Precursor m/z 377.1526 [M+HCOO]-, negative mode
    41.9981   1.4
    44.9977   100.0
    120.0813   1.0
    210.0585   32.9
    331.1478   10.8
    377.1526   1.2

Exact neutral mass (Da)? 332.1558
Candidate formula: C18H24N2O2S
Interpreted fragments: 331.1478 C18H23N2O2S-; 210.0585 C10H12NO2S-
Neutral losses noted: CH2O2 (formic acid from the adduct) to 331.1478
Which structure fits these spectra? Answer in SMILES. Cc1ccc(NC(=O)NCCC(CCO)c2cccs2)cc1C
MS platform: Orbitrap ID-X
Collision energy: 20% (normalized)
